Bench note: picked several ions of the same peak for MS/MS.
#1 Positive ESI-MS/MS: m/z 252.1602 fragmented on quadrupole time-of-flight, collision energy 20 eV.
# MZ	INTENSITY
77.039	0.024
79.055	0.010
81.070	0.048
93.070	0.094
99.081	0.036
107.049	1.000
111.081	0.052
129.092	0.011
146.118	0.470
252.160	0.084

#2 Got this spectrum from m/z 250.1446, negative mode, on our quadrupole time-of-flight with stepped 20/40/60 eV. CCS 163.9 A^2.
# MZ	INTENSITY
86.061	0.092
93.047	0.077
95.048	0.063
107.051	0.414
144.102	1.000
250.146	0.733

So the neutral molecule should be 251.1529 from 252.1602 as [M+H]+, 251.1519 from 250.1446 as [M-H]-.
1. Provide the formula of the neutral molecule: C14H21NO3
2. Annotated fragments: from the [M+H]+ precursor, 146.118 C7H16NO2+; 111.081 C7H11O+; 107.049 C7H7O+; 93.070 C7H9+; 81.070 C6H9+
3. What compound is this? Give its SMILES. C1COCCC1(CCO)NCc1ccc(O)cc1
4. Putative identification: 4-({[4-(2-hydroxyethyl)oxan-4-yl]amino}methyl)phenol
